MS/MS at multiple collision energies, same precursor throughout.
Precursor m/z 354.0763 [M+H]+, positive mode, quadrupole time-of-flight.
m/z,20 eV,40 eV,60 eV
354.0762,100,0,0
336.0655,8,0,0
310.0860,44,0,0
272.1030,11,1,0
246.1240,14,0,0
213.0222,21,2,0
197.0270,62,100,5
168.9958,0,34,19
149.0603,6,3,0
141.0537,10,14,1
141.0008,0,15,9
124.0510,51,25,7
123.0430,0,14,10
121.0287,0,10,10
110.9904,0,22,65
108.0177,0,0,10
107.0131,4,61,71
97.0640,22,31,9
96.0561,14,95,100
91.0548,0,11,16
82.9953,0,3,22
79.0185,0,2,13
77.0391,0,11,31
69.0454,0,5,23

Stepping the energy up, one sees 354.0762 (C14H16N3O6S+) lose its lead to 96.0561 (C4H6N3+).
1. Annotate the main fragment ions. 310.0860 C13H16N3O4S+; 213.0222 C9H9O4S+; 197.0270 C9H9O3S+; 168.9958 C7H5O3S+; 141.0008 C6H5O2S+; 124.0510 C5H6N3O+; 123.0430 C7H7O2+; 110.9904 C5H3OS+
2. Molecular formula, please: C14H15N3O6S
3. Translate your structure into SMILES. Cn1ncc(NS(=O)(=O)c2cccc3c2OCCCO3)c1C(=O)O
